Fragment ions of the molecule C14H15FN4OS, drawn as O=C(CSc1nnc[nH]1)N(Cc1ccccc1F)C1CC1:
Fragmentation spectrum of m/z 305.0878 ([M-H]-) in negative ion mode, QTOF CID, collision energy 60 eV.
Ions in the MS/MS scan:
68.025 [3]
70.984 [50]
84.987 [6]
98.990 [100]
99.997 [57]
111.998 [36]
